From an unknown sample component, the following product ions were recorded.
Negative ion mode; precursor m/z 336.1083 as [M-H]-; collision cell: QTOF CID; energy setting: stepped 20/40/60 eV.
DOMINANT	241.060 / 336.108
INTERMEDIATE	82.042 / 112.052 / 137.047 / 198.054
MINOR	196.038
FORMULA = C15H14F3N5O
SMILES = Cc1nc(CNC(=O)c2cc3cc(C(F)(F)F)ccc3n2C)n[nH]1
